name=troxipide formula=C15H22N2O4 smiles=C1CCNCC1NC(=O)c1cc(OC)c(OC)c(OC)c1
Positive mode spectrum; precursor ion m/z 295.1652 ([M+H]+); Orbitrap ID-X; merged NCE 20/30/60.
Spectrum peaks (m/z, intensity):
195.0652 100 C10H11O4+
295.1656 33 C15H23N2O4+
84.0807 19 C5H10N+
152.0470 14 C8H8O3+
139.0756 8 C8H11O2+
81.0336 7 C5H5O+
124.0520 7 C7H8O2+
79.0543 7
95.0493 7 C6H7O+
122.0364 5 C7H6O2+
96.0571 4 C6H8O+
109.0650 4 C7H9O+
53.0387 4 C4H5+
185.0812 3
81.0699 3
56.0495 3 C3H6N+
137.0236 3
151.0393 3 C8H7O3+
